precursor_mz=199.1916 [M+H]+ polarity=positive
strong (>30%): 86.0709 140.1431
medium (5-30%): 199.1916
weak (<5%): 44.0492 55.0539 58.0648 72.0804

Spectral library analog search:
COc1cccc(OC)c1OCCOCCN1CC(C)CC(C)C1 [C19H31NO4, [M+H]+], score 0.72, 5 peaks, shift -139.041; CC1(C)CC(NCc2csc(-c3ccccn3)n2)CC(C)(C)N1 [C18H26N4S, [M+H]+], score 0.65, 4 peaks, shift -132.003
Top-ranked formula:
C10H22N4
Annotated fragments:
140.1431 C9H18N+; 86.0709 C3H8N3+; 72.0804 C4H10N+
Functional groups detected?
tertiary amine, guanidine, long alkyl chain
Translate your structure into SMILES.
NC(N)=NCCN1CCCCCCC1
What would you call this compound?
guanethidine sulfate
Instrument:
Orbitrap ID-X
Which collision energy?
NCE 30%
